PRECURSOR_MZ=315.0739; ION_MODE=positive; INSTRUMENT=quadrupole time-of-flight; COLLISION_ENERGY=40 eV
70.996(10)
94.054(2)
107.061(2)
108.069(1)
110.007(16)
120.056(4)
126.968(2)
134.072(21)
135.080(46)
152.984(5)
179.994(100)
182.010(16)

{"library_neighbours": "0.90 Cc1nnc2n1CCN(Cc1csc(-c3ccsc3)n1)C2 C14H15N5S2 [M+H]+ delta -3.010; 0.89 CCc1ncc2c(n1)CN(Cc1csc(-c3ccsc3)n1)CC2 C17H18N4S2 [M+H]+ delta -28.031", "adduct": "[M+H]+", "candidate_formulas": "C16H20Cl2S (+1.1 ppm), C15H14N4S2 (+2.0 ppm), C7H15F4N2O5P (+3.7 ppm), C7H13ClF2N8S (+8.2 ppm), C13H24Cl2S2 (-9.6 ppm); 74 CHNOPSFCl formulas within 10 ppm", "formula": "C15H14N4S2", "fragments": "182.010 C8H8NS2+; 179.994 C8H6NS2+; 135.080 C7H9N3+; 134.072 C7H8N3+; 120.056 C6H6N3+; 110.007 C5H4NS+", "rdbe": "11", "groups": "tertiary amine; thiophene; thiazole; pyrimidine", "smiles": "c1ncc2c(n1)CN(Cc1csc(-c3ccsc3)n1)CC2"}
